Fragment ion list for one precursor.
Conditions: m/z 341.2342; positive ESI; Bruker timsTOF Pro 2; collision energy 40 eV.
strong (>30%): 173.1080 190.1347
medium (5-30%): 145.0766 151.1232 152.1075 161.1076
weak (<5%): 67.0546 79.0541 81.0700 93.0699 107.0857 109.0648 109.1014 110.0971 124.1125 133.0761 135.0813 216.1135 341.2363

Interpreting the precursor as [M+H]+ gives M = 341.2342 - 1.0073, i.e. 340.2269 Da.
Of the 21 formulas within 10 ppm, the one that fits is C20H28N4O (+1.8 ppm, RDBE 9).
Key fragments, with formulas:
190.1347 C11H16N3+, loss of C9H13NO
173.1080 C11H13N2+, loss of C9H16N2O
161.1076 C10H13N2+, loss of C10H16N2O
152.1075 C9H14NO+, loss of C11H15N3
151.1232 C9H15N2+, loss of C11H14N2O
145.0766 C9H9N2+, loss of C11H20N2O
109.1014 C8H13+, loss of C12H16N4O
Fragmentation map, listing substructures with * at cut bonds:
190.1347 *NCCc1nc2ccccc2n1CC
173.1080 *CCc1nc2ccccc2n1CC
161.1076 *Cc1nc2ccccc2n1CC
152.1075 *C(=O)CC1CC2CCC(C1)N2
Spectrum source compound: CCn1c(CCNC(=O)CC2CC3CCC(C2)N3)nc2ccccc21, C20H28N4O.
